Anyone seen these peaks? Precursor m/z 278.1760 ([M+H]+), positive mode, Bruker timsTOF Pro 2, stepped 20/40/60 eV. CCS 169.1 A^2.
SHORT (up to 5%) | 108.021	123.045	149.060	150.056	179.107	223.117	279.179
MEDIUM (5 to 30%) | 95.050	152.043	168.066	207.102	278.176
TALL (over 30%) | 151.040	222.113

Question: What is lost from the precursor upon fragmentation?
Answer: C4H8 (butene) to 222.113
Question: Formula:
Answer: C16H23NO3
Question: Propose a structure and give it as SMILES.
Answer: COc1ccc(C(=O)NCC2CC2)c(OCC(C)C)c1
